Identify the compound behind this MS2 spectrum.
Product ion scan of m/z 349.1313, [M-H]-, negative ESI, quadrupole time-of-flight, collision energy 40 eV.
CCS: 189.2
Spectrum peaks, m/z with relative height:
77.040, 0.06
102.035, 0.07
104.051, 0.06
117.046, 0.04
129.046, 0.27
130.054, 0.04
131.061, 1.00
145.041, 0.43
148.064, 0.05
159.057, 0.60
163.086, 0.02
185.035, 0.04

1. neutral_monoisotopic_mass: 350.1379
2. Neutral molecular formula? C19H18N4O3
3. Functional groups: amide, benzene ring
4. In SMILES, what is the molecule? CC(=O)N(C)c1ccc(NC(=O)Cn2c(=O)cnc3ccccc32)cc1
